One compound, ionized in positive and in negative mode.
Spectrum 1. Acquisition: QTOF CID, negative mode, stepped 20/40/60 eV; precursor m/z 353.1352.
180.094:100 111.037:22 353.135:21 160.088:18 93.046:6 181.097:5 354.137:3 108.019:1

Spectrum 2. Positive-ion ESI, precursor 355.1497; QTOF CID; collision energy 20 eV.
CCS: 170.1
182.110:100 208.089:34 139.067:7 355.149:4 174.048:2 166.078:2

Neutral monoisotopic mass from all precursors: 354.1425 from 353.1352 as [M-H]-; 354.1424 from 355.1497 as [M+H]+.
{"formula": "C15H17F3N6O", "fragments": "from the [M-H]- precursor, 180.094 C9H11FN3-, 160.088 C9H10N3-, 111.037 C5H4FN2-, 93.046 C5H5N2-", "smiles": "c1(N2CCN(C(=O)Nc3cnn(CC(F)F)c3)CC2)ncccc1F"}
